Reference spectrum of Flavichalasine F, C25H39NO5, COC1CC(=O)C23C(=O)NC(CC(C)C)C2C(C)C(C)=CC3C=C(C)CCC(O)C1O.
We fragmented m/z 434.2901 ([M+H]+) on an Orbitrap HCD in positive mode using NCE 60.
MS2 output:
mzs <- c(55.0541, 81.0696, 91.0541, 93.0697, 95.0854, 96.0442, 105.0698, 107.0854, 119.0855, 138.0914, 166.0866, 206.1180)
intensities <- c(10, 10, 9, 11, 14, 100, 13, 13, 15, 59, 28, 11)
ion <- c("C4H7+", "C6H9+", NA, NA, NA, "C5H6NO+", NA, "C8H11+", NA, NA, NA, NA)
